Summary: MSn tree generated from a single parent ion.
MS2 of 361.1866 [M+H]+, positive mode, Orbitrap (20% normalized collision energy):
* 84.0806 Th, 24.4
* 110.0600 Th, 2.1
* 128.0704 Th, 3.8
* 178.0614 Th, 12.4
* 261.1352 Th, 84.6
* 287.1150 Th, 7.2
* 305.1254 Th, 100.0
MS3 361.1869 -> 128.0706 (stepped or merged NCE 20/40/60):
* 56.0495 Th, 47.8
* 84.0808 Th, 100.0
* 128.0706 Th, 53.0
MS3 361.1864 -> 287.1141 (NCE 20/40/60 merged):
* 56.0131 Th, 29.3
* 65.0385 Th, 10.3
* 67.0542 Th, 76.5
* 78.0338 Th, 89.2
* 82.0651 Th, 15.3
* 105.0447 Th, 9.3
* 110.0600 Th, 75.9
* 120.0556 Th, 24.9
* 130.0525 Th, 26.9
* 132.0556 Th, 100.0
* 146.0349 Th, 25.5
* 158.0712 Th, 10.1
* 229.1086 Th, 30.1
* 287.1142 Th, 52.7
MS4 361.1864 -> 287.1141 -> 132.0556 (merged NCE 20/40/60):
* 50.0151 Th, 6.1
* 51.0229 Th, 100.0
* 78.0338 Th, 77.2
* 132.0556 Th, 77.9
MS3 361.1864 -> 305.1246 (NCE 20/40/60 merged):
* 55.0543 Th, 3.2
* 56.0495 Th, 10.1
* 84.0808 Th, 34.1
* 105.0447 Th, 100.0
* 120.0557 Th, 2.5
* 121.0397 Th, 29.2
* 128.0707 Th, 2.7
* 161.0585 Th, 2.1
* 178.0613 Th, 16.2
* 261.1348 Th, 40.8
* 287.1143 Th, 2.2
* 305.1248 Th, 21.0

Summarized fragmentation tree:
C18H25N4O4+ -(C12H15N3O2)-> C6H10NO2+
C18H25N4O4+ -(C4H10O)-> C14H15N4O3+ -(C7H9NO3)-> C7H6N3+
C18H25N4O4+ -(C4H8)-> C14H17N4O4+
MolecularFormula: C18H24N4O4. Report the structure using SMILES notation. CC(C)(C)OC(=O)N1CCC(OCc2nc(-c3ccncc3)no2)CC1.
